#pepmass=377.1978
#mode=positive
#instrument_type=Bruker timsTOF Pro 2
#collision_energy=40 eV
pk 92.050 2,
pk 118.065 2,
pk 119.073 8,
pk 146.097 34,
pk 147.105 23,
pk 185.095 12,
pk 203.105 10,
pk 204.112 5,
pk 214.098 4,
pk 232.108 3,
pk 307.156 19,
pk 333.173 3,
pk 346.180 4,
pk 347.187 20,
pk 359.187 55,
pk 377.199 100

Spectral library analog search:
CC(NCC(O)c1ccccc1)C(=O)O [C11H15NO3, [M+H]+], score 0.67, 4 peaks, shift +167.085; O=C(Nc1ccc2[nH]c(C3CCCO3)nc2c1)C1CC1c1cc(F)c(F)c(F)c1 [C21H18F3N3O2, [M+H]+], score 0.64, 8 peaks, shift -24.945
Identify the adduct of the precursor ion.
[M+H]+
What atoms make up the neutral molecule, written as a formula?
C22H24N4O2
Formula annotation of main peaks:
359.187 C22H23N4O+, 347.187 C21H23N4O+, 346.180 C21H22N4O+, 307.156 C18H19N4O+, 204.112 C11H14N3O+, 147.105 C10H13N+, 146.097 C10H12N+, 119.073 C8H9N+
Molecular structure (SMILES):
O=C(Nc1ccc2[nH]c(C3CCCO3)nc2c1)C1(c2cccnc2)CCCC1
